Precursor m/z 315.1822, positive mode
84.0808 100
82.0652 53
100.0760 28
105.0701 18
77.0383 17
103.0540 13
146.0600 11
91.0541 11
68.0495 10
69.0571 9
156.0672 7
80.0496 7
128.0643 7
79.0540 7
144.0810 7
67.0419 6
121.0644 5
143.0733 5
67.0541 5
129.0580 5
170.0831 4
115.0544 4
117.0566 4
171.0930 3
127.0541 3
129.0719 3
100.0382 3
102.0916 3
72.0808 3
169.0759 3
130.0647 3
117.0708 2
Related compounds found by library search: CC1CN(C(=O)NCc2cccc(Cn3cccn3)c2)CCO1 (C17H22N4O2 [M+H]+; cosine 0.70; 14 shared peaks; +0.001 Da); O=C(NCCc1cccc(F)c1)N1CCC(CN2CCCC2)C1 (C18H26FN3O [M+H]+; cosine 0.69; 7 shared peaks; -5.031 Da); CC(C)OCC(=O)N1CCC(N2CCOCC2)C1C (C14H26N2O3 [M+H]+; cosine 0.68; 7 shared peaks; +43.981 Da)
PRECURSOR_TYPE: [M+H]+
Neutral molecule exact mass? 314.1743
Possible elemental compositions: C10H22N10S (-0.1 ppm), C17H22N4O2 (+2.1 ppm), C13H27FO7 (+2.7 ppm), C13H28ClFN2O3 (-7.4 ppm), C10H27FN6S2 (+8.5 ppm); 28 CHNOPSFCl formulas within 10 ppm
Formula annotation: C17H22N4O2
Top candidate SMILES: CC1(O)CCN(C(=O)NCc2cccc(Cn3cccn3)c2)C1
Instrument: Bruker timsTOF Pro 2
Which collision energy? 60 eV
CCS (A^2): 172.4
